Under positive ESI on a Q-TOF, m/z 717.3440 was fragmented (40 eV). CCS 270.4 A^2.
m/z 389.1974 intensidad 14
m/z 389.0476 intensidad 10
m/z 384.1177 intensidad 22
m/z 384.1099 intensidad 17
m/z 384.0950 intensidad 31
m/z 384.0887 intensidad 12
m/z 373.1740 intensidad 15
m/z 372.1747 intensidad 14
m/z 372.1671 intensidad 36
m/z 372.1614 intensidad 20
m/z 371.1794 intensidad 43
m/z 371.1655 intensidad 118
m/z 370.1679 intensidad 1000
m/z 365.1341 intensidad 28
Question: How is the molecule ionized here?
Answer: [2M+Na]+
Question: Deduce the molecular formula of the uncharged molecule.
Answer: C17H25N5OS
Question: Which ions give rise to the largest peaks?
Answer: 370.1679 C17H25N5NaOS+
